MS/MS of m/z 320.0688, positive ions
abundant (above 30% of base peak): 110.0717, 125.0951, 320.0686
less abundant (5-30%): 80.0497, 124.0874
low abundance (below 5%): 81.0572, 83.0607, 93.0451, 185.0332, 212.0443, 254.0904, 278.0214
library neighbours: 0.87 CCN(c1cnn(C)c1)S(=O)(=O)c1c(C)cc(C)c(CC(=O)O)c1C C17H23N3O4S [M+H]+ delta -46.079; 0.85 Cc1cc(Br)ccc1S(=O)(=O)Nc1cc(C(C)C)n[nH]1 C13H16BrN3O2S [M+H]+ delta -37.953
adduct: [M+H]+
neutral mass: 319.0602
formula: C12H12F3N3O2S
fragments: 278.0214 C9H7F3N3O2S+; 124.0874 C6H10N3+; 110.0717 C5H8N3+; 93.0451 C5H5N2+; 80.0497 C5H6N+
groups: sulfonamide, benzene ring, pyrazole, aryl fluoride
smiles: CC(C)c1cc(NS(=O)(=O)c2cc(F)c(F)c(F)c2)[nH]n1
name: 3,4,5-trifluoro-N-[3-(propan-2-yl)-1H-pyrazol-5-yl]benzene-1-sulfonamide
instrument: Bruker timsTOF Pro 2
collision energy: 20/40/60 eV combined
ccs: 170.1
